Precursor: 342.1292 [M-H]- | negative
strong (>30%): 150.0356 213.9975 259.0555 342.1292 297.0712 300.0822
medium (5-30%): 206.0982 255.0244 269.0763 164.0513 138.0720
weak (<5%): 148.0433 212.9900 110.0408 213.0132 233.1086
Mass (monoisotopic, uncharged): 343.1366. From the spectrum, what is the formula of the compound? C15H22FN3O3S. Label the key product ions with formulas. 300.0822 C12H15FN3O3S-; 297.0712 C13H14FN2O3S-; 269.0763 C12H14FN2O2S-; 259.0555 C10H12FN2O3S-; 255.0244 C10H8FN2O3S-; 213.9975 C8H5FNO3S-; 164.0513 C9H7FNO-; 150.0356 C8H5FNO-. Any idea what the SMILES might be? c1(S(=O)(=O)NC2CC(C)C2)cc(F)ccc1NCC(=O)N(C)C. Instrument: Orbitrap ID-X. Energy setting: 30% (normalized).
